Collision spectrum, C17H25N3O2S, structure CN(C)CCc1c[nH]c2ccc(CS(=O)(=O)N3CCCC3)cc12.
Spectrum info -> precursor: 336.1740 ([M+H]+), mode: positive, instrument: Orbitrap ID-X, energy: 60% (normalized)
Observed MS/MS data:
strong (>30%): 58.065 [C3H8N+]
medium (5-30%): 156.081 [C11H10N+] 157.089 [C11H11N+] 158.096 [C11H12N+]
weak (<5%): 42.034 [C2H4N+]
